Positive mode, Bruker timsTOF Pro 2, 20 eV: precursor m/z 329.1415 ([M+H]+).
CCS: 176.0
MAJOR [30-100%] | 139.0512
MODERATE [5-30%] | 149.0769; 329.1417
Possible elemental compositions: C10H17FN10S (0.0 ppm), C17H17FN4O2 (+2.0 ppm), C13H25FO6S (-4.2 ppm), C10H14F2N10O (+6.7 ppm), C12H24O10 (-8.3 ppm); 51 CHNOPSFCl formulas within 10 ppm. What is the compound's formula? C17H17FN4O2. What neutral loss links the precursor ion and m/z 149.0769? C7H8N4O2. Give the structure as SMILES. COc1cc(-c2nc(C3(c4cc(F)ccc4C)CC3)no2)nn1C.
